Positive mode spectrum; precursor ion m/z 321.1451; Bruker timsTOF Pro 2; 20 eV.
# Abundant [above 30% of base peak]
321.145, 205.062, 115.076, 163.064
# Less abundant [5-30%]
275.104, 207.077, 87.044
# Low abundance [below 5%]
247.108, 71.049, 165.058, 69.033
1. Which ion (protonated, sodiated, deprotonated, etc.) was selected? [M+H]+
2. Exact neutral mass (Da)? 320.1372
3. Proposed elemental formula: C16H20N2O5
4. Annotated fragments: 275.104 C14H15N2O4+; 205.062 C10H9N2O3+; 115.076 C6H11O2+
5. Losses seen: C2H6O (ethanol) to 275.104
6. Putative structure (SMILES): CCOC1(c2nnc(-c3ccc(OC)c(OC)c3)o2)CCOC1
